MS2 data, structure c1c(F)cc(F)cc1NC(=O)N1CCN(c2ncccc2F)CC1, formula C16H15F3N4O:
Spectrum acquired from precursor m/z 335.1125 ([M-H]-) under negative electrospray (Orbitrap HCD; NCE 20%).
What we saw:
s (30-100%): 180.0936 [C9H11FN3-], 335.1121 [C16H14F3N4O-] | m (5-30%): 160.0874 [C9H10N3-] | w (0-5%): 111.0359 [C5H4FN2-], 128.0311 [C6H4F2N-], 186.0665 [C10H8N3O-]
